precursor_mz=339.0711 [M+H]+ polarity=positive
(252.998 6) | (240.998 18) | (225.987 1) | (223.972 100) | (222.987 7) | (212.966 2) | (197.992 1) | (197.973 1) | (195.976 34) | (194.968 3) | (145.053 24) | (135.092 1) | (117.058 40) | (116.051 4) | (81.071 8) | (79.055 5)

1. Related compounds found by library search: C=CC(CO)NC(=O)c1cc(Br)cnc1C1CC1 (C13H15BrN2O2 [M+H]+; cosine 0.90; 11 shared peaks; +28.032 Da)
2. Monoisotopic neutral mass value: 338.0630
3. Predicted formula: C15H19BrN2O2
4. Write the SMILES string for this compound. C1CC(O)C(CNC(=O)c2cc(Br)cnc2C2CC2)C1
5. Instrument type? Bruker timsTOF Pro 2
6. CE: 40 eV
7. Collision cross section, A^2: 173.6
